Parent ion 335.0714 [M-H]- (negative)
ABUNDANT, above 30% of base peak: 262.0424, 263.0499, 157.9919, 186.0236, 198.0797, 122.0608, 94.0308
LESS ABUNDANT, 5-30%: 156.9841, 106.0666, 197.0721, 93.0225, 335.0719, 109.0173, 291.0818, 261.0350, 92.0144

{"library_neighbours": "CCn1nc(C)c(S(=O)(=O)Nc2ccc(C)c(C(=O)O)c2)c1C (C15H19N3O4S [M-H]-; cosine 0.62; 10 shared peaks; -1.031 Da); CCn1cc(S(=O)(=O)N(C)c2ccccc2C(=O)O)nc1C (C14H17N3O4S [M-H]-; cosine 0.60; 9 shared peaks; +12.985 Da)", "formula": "C15H16N2O5S", "smiles": "c1(C(=O)O)cc(NS(=O)(=O)c2ccc(OCC)nc2)ccc1C", "instrument": "Bruker timsTOF Pro 2", "collision_energy": "40 eV", "ccs": "179.3"}
